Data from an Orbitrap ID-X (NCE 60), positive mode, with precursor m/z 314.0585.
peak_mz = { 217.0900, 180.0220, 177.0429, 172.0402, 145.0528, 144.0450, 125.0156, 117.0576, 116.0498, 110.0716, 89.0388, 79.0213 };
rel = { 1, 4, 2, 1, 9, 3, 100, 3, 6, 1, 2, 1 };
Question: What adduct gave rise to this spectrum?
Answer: [M+H]+
Question: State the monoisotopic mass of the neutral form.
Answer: 313.0506
Question: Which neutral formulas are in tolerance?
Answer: C10H12ClN7OS (-0.1 ppm), C17H12ClNO3 (+2.1 ppm), C9H10F3N3O6 (-3.0 ppm), C23H7NO (-4.9 ppm); 36 CHNOPSFCl formulas within 5 ppm
Question: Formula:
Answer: C17H12ClNO3
Question: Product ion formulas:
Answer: 145.0528 C9H7NO+, 144.0450 C9H6NO+, 125.0156 C7H6Cl+, 116.0498 C8H6N+
Question: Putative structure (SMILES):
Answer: O=C(OCc1ccc(Cl)cc1)c1cc(=O)[nH]c2ccccc12
